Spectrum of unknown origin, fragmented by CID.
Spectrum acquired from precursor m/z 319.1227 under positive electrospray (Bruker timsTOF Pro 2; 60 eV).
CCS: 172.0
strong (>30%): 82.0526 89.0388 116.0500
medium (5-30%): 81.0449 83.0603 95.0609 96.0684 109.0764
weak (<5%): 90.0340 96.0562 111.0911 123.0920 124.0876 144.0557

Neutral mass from [M+H]+: 319.1227 - 1.0073 = 318.1154 Da.
formula_candidates=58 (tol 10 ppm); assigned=C15H18N4O2S; error=+1.2 ppm; rdbe=9
Subformula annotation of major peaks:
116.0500 C8H6N+, loss of C7H13N3O2S
109.0764 C6H9N2+, loss of C9H10N2O2S
95.0609 C5H7N2+, loss of C10H12N2O2S
89.0388 C7H5+, loss of C8H14N4O2S
83.0603 C4H7N2+, loss of C11H12N2O2S
82.0526 C4H6N2+, loss of C11H13N2O2S
81.0449 C4H5N2+, loss of C11H14N2O2S
Output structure c1cc(C)c(S(=O)(=O)NCCCn2ccnc2C)cc1C#N, formula C15H18N4O2S.
